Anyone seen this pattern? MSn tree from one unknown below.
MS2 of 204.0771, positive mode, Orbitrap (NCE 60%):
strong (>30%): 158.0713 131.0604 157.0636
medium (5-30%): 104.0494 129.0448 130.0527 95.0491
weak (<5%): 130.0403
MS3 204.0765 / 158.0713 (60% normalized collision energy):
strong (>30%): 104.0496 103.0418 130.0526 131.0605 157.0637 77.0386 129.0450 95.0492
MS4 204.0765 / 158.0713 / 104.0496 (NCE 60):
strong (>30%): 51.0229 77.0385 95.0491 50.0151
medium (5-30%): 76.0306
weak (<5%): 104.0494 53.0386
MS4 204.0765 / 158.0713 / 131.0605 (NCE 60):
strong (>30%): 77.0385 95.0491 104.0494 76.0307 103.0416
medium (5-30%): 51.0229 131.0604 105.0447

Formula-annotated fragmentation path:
C10H10N3O2+, minus CH2O2 gives C9H8N3+, minus C2H2N2 gives C7H6N+
C10H10N3O2+, minus CH2O2 gives C9H8N3+, minus CHN gives C8H7N2+
How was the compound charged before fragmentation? [M+H]+
Proposed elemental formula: C10H9N3O2
Structure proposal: O=C(O)CNc1ncnc2ccccc12
